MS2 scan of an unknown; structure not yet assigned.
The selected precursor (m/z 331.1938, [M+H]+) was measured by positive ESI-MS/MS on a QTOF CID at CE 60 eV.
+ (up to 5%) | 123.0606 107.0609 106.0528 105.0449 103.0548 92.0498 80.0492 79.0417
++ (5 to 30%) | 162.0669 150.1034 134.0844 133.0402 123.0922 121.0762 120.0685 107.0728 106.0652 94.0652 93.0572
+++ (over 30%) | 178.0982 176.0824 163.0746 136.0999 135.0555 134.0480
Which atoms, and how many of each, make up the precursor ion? C18H24FN4O+
Give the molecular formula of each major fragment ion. 178.0982 C9H12N3O+; 176.0824 C9H10N3O+; 163.0746 C8H9N3O+; 162.0669 C8H8N3O+; 136.0999 C8H12N2+; 135.0555 C7H7N2O+; 134.0480 C7H6N2O+; 121.0762 C7H9N2+
Q: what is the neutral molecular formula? C18H23FN4O
Annotated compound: 3-{[2-(dimethylamino)pyridin-4-yl]methyl}-1-[1-(2-fluorophenyl)ethyl]-1-methylurea
Resolved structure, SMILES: CC(c1ccccc1F)N(C)C(=O)NCc1ccnc(N(C)C)c1
